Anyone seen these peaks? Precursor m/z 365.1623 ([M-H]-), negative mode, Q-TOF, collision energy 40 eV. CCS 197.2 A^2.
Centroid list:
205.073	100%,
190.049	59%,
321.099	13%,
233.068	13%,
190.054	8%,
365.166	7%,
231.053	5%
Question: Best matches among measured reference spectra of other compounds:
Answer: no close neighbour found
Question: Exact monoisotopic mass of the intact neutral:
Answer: 366.1692
Question: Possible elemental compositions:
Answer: C20H22N4O3 (+1.1 ppm), C15H23ClN8O (+3.4 ppm), C10H20F6N8 (-5.3 ppm); 66 CHNOPSFCl formulas within 10 ppm
Question: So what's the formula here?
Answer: C20H22N4O3
Question: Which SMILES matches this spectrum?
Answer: CCCC(C(=O)Nc1cnc2c(c1)c(=O)n(C)c(=O)n2C)c1ccccc1
